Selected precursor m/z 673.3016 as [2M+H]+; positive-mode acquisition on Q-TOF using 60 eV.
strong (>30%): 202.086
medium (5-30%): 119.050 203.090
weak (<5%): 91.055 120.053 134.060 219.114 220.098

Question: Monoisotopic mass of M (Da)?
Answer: 336.1474
Question: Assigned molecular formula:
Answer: C20H20N2O3
Question: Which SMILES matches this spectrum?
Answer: O=C(NC1COc2ccccc21)c1cccc(CN2CCCC2=O)c1
